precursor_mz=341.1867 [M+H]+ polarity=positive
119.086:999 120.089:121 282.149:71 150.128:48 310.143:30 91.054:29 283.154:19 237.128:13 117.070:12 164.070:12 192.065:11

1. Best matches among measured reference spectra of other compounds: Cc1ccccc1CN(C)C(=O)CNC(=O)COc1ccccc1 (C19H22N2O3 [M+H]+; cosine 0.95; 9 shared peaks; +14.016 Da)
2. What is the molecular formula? C20H24N2O3
3. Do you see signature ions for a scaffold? 91.054 = benzyl/tropylium
4. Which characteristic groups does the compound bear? amide, benzene ring
5. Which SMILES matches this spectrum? c1ccccc1OCC(=O)NCC(=O)N(C)Cc1ccc(CC)cc1
6. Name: N-({[(4-ethylphenyl)methyl](methyl)carbamoyl}methyl)-2-phenoxyacetamide
7. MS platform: Bruker timsTOF Pro 2
8. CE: 20 eV
9. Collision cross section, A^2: 192.0
